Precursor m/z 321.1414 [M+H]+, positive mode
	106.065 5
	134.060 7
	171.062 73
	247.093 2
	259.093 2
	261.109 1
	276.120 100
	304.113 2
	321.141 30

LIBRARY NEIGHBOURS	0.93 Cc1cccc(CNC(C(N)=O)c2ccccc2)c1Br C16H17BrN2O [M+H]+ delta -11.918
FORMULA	C17H18F2N2O2
FRAGMENTS	276.120 C16H16F2NO+, 171.062 C9H9F2O+, 134.060 C8H8NO+, 106.065 C7H8N+
SMILES	NC(=O)C(NCc1cccc(OCC(F)F)c1)c1ccccc1
NAME	2-({[3-(2,2-difluoroethoxy)phenyl]methyl}amino)-2-phenylacetamide
INSTRUMENT	Bruker timsTOF Pro 2
COLLISION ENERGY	20 eV
CCS	174.8
